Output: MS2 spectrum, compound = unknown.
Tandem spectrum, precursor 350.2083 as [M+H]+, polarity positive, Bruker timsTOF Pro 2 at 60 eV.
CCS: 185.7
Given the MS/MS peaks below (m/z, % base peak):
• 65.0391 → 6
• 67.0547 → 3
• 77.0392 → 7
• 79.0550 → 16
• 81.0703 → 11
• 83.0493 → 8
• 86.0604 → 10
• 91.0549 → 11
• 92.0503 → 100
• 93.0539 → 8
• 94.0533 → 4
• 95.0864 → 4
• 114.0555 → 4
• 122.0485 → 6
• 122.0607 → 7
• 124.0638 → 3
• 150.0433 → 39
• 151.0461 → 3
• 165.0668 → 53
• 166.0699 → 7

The [M+H]+ assignment implies a neutral mass of 350.2083 - 1.0073 = 349.2010 Da.
The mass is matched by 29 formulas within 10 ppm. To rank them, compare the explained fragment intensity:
C18H27N3O4 +2.5 ppm, 97%
C11H24FN9O3 +6.9 ppm, 81%
C13H25F2N7O2 -7.9 ppm, 80%
Note: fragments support C18H27N3O4 best. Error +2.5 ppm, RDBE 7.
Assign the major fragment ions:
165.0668 C8H9N2O2+, loss of C10H19NO2
150.0433 C7H6N2O2+, loss of C11H22NO2
92.0503 C6H6N+, loss of C12H22N2O4
81.0703 C6H9+, loss of C12H19N3O4
79.0550 C6H7+, loss of C12H21N3O4
Bond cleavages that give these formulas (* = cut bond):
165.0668 *C(=O)Nc1nc(C)ccc1OC
92.0503 *c1ccc(C)nc1*
Record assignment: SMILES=COc1ccc(C)nc1NC(=O)N1CCOCC1CC1CCOCC1; formula=C18H27N3O4
